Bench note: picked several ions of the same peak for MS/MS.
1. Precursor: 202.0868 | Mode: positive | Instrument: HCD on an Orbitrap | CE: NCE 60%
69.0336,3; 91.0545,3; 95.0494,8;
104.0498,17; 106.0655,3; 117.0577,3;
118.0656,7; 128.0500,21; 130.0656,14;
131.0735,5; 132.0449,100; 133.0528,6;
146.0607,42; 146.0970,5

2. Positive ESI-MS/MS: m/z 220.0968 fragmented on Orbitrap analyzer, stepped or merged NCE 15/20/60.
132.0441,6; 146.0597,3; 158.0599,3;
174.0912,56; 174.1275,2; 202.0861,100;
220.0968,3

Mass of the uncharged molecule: 219.0901 from 202.0868 as [M+H-H2O]+, 219.0895 from 220.0968 as [M+H]+.
1. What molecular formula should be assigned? C12H13NO3
2. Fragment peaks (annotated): from the [M+H-H2O]+ precursor, 146.0607 C9H8NO+; 132.0449 C8H6NO+; 130.0656 C9H8N+; 128.0500 C9H6N+; 104.0498 C7H6N+
3. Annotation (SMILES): O=C(O)CCC1Cc2ccccc2NC1=O
4. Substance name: 3-(2-oxo-1,2,3,4-tetrahydroquinolin-3-yl)propanoic acid
